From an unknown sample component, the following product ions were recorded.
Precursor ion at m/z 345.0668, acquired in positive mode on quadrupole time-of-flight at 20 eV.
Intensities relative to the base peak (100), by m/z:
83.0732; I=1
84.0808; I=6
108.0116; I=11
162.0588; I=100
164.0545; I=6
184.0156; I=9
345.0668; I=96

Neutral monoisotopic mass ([M+H]+): 345.0668 - 1.0073 = 344.0595 Da
Taking C10H15F3N4O2S2 from the 122 candidates at 10 ppm (+2.0 ppm error, RDBE 4).
Given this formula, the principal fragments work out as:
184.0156 C4H5F3N3S+, loss of C6H11NO2S
162.0588 C6H12NO2S+, loss of C4H4F3N3S
108.0116 C2H6NO2S+, loss of C8H10F3N3S
84.0808 C5H10N+, loss of C5H6F3N3O2S2; tetrahydropyridinium (piperidine type)
Substructure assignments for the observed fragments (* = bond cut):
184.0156 *N(C)c1nc(C(F)(F)F)ns1
162.0588 *C1CCN(S(C)(=O)=O)CC1
84.0808 *C1CCN(*)CC1
Annotated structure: 1-methanesulfonyl-N-methyl-N-[3-(trifluoromethyl)-1,2,4-thiadiazol-5-yl]piperidin-4-amine (C10H15F3N4O2S2), S(C)(=O)(=O)N1CCC(N(C)c2nc(C(F)(F)F)ns2)CC1
